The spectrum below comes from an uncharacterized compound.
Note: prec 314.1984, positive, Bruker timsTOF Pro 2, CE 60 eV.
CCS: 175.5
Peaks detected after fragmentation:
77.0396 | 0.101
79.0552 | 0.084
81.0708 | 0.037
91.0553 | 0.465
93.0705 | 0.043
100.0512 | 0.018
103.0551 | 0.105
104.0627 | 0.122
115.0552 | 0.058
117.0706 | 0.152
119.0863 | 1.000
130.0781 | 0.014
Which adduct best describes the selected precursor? [M+H]+. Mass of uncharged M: 313.1903. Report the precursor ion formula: C17H24N5O+. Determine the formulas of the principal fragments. 119.0863 C9H11+; 117.0706 C9H9+; 91.0553 C7H7+. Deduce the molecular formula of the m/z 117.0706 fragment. C9H9+. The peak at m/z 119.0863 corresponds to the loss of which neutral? C8H13N5O. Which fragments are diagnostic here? 77.0396 = phenyl. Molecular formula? C17H23N5O. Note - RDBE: 9. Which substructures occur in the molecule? amide, benzene ring. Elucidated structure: Cc1ccc(C2(CNC(=O)Cn3cnnn3)CCCC2)c(C)c1. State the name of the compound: N-{[1-(2,4-dimethylphenyl)cyclopentyl]methyl}-2-(1H-1,2,3,4-tetrazol-1-yl)acetamide.
